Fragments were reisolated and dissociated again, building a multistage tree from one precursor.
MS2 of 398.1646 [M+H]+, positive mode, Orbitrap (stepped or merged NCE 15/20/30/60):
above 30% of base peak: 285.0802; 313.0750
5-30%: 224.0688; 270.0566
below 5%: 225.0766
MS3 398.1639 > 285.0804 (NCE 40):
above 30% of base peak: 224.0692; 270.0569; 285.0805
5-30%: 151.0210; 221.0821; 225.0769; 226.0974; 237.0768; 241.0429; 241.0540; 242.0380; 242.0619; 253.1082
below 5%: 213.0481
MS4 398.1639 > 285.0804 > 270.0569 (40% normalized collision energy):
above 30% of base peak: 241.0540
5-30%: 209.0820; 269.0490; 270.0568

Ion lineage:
C20H24N5O2S+ -(C6H11NO)-> C14H13N4OS+ -(CH3)-> C13H10N4OS+
Best-fit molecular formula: C20H23N5O2S. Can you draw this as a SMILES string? COc1ccccc1-n1ncc2c(C)nnc(SCC(=O)N3CCCCC3)c21.
